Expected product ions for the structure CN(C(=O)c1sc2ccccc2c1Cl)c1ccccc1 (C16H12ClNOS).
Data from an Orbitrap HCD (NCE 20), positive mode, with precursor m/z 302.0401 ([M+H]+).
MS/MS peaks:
62.0183 135
106.0650 26 C7H8N+
134.0599 466 C8H8NO+
194.9667 310 C9H4ClOS+
266.0638 31 C16H12NOS+
302.0404 999 C16H13ClNOS+
